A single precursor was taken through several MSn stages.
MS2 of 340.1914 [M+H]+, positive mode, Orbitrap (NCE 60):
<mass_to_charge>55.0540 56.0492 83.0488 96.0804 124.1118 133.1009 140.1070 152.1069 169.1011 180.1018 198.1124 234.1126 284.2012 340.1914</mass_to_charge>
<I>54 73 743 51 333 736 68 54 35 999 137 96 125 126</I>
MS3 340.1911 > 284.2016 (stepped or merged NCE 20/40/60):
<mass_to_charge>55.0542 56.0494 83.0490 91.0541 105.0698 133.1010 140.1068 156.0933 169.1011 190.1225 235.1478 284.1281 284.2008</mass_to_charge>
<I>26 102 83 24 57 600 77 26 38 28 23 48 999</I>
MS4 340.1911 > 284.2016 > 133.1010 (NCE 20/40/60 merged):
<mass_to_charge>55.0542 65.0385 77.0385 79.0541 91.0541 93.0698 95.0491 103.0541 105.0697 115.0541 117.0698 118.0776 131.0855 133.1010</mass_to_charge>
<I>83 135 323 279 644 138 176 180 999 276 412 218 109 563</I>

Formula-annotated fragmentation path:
C21H26NO3+ -(C2O2)-> C19H26NO+
Formula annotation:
C21H25NO3
Structure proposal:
Cc1cc(C)c(-c2c(O)c3c(n(C)c2=O)CC(C)(C)CC3=O)c(C)c1
